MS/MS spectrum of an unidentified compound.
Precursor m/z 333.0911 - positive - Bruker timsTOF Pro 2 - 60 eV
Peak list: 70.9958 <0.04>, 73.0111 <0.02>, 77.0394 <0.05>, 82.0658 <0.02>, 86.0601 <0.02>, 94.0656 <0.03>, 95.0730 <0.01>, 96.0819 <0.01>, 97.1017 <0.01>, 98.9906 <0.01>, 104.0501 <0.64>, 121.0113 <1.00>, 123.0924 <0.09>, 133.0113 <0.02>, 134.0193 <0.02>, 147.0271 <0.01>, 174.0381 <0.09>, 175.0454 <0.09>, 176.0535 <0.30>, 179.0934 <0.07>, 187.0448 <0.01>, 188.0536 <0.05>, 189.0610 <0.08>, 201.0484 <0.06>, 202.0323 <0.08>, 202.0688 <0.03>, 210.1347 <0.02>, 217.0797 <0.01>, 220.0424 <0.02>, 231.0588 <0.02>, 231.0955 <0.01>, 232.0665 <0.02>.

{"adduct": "[M+H]+", "formula": "C16H16N2O4S", "groups": "carboxylic acid; amide; benzene ring; morpholine; thiazole", "smiles": "Cc1nc(-c2ccccc2)sc1C(=O)N1CCOC(C(=O)O)C1"}
